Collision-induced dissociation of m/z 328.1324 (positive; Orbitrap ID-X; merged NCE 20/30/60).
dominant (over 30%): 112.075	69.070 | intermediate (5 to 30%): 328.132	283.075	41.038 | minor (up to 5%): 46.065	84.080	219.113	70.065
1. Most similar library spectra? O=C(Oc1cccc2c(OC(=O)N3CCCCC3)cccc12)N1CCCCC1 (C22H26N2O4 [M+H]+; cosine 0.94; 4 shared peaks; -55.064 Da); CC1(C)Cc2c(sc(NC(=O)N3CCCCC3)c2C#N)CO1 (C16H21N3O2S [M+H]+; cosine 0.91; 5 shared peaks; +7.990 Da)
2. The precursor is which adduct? [M+H]+
3. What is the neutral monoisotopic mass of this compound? 327.1253
4. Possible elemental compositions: C14H21N3O4S (-0.5 ppm), C14H27ClFNS2 (-1.9 ppm), C13H19FN5O2P (-2.8 ppm), C14H24ClF2NOS (+4.9 ppm); 24 CHNOPSFCl formulas within 5 ppm
5. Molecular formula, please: C14H21N3O4S
6. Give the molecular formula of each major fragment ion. 283.075 C12H15N2O4S+, 112.075 C6H10NO+, 69.070 C5H9+, 41.038 C3H5+
7. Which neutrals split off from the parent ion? C2H7N (dimethylamine or ethylamine) to 283.075
8. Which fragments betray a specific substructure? 84.080 = tetrahydropyridinium (piperidine type)
9. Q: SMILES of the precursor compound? CN(C)S(=O)(=O)Nc1cccc(OC(=O)N2CCCCC2)c1
